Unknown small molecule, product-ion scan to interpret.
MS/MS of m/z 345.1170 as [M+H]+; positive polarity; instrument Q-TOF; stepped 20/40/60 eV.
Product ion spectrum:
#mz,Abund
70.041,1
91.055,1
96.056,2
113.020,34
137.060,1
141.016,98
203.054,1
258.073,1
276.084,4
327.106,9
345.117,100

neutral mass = 344.1085
precursor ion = C17H15F2N4O2+
fragments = 327.106 C17H13F2N4O+, 276.084 C15H12F2NO2+, 141.016 C7H3F2O+, 113.020 C6H3F2+
neutral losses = H2O (water) to 327.106
formula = C17H14F2N4O2
rdbe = 12
groups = amide; benzene ring; aryl fluoride
name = 3,5-difluoro-N-{3-[2-(1H-1,2,4-triazol-1-yl)ethoxy]phenyl}benzamide
smiles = O=C(Nc1cccc(OCCn2cncn2)c1)c1cc(F)cc(F)c1
